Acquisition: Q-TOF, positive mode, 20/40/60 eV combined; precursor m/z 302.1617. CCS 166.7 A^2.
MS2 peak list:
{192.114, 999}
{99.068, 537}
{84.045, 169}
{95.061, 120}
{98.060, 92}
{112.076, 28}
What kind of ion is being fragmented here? [M+H]+
What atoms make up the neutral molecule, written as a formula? C15H19N5O2
Assigned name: (2R,3S)-3-(3-cyclopropyl-1,2,4-oxadiazol-5-yl)-2-methyl-4-[(pyrimidin-2-yl)methyl]morpholine
Predicted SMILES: C1COC(C)C(c2nc(C3CC3)no2)N1Cc1ncccn1
